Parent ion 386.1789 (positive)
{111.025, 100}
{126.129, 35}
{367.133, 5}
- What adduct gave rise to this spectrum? [M+H]+
- Empirical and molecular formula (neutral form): C19H28FNO4S
- Precursor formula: C19H29FNO4S+
- SMILES: CC(C)C(C)N(C1CC1)S(=O)(=O)c1ccc(OC2CCOCC2)c(F)c1
- Which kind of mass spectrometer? Bruker timsTOF Pro 2
- Collision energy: 40 eV
- CCS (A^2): 297.4
